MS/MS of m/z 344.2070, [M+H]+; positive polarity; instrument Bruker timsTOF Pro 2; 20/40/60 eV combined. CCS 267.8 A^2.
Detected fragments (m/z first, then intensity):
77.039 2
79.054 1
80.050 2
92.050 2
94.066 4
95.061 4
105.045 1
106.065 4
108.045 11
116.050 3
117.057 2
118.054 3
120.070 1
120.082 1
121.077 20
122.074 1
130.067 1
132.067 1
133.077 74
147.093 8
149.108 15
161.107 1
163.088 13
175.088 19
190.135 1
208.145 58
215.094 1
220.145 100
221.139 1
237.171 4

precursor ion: C18H26N5O2+
fragments: 220.145 C12H18N3O+, 208.145 C11H18N3O+, 175.088 C10H11N2O+, 133.077 C8H9N2+, 121.077 C7H9N2+
formula: C18H25N5O2
groups: amide; lactam; pyrazole
name: N-{[(2S,3R)-1-ethyl-2-(1-methyl-1H-pyrazol-4-yl)-6-oxopiperidin-3-yl]methyl}-3-methyl-1H-pyrrole-2-carboxamide
smiles: C1(c2cnn(C)c2)C(CNC(=O)c2[nH]ccc2C)CCC(=O)N1CC
